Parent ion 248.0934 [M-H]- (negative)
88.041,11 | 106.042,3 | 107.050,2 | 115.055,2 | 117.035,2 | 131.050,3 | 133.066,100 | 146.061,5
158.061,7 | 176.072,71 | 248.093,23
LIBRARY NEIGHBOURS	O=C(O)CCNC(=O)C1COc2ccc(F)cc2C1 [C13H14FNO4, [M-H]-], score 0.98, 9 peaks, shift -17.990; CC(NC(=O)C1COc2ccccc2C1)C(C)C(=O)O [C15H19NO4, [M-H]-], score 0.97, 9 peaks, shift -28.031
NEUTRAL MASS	249.1001
CANDIDATE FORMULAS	C13H15NO4 (+2.3 ppm), C10H16FNO5 (-2.3 ppm), C14H16FNS (+7.7 ppm); 10 CHNOPSFCl formulas within 10 ppm
FORMULA	C13H15NO4
SMILES	O=C(O)CCNC(=O)C1COc2ccccc2C1
INSTRUMENT	Bruker timsTOF Pro 2
COLLISION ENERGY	20/40/60 eV combined
